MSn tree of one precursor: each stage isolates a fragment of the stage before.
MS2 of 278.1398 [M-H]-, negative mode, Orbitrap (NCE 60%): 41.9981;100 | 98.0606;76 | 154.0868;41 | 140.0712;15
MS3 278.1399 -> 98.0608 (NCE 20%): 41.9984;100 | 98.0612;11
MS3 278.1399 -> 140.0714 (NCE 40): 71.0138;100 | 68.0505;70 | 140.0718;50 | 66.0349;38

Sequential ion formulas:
C15H20NO4- -(C10H12O3)-> C5H8NO-
C15H20NO4- -(C8H10O2)-> C7H10NO2-
- Deduce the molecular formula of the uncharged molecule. C15H21NO4
- Proposed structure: O=C(NC1CC=CCC1C(=O)O)C1CCC2CC1CO2
